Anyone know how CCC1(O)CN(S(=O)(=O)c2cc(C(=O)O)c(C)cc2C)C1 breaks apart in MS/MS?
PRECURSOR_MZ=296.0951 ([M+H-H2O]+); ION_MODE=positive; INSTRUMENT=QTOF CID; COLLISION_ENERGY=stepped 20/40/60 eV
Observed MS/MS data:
"77.0393","48" = C6H5+
"91.0538","18" = C7H7+
"103.0530","19" = C8H7+
"131.0477","41" = C9H7O+
"149.0595","100" = C9H9O2+
"177.0687","19"
"213.0228","12"
"296.0950","14" = C14H18NO4S+
CCS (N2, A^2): 166.1
